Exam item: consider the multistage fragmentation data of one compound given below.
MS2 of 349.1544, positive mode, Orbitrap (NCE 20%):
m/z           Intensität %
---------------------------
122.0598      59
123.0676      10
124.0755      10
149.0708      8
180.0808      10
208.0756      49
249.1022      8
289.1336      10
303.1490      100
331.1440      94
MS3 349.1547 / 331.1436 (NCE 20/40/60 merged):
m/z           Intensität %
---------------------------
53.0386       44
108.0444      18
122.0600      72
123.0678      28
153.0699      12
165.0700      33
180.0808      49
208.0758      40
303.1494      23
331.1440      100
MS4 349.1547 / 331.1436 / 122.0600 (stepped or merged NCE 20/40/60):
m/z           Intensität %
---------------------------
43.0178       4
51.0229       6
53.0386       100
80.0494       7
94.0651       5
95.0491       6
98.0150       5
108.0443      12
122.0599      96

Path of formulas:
C21H21N2O3+, minus H2O gives C21H19N2O2+, minus C14H11NO gives C7H8NO+
1. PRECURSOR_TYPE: [M+H]+
2. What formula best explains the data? C21H20N2O3
3. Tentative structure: CC(=NNC(=O)C(O)(c1ccccc1)c1ccccc1)c1ccc(C)o1
